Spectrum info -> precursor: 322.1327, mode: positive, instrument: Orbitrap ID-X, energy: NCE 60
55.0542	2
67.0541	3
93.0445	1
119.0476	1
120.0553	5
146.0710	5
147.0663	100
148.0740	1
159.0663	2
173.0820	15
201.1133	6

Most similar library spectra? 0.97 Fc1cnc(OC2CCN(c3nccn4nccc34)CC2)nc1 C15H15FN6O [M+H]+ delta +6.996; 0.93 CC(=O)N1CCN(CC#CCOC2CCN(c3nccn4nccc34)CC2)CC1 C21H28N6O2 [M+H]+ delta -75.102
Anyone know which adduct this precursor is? [M+H]+
Candidate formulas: C14H19N5O2S (-1.6 ppm), C12H13F2N9 (-2.4 ppm), C15H20N3O3P (+3.7 ppm); 21 CHNOPSFCl formulas within 5 ppm
Deduce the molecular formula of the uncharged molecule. C14H19N5O2S
Give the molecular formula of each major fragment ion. 201.1133 C11H13N4+; 173.0820 C9H9N4+; 147.0663 C7H7N4+; 146.0710 C8H8N3+; 120.0553 C6H6N3+; 67.0541 C5H7+
Deduced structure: O=S(=O)(NC1CCN(c2nccn3nccc23)CC1)C1CC1
